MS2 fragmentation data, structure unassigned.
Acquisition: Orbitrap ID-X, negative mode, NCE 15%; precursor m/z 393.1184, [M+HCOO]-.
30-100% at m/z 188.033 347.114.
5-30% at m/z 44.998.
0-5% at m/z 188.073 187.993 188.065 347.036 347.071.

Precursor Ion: C18H16F3N4O3-
Fragments: 347.114 C17H14F3N4O-, 188.033 C8H5F3NO-
Neutral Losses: CH2O2 (formic acid from the adduct) to 347.114
Formula: C17H15F3N4O
Rdbe: 11
Groups: amide, benzene ring, pyridine, imidazole, trifluoromethyl
Smiles: Cn1c(CCNC(=O)c2ccc(C(F)(F)F)cc2)nc2cccnc21
Name: N-(2-{3-METHYL-3H-IMIDAZO[4,5-B]PYRIDIN-2-YL}ETHYL)-4-(TRIFLUOROMETHYL)BENZAMIDE
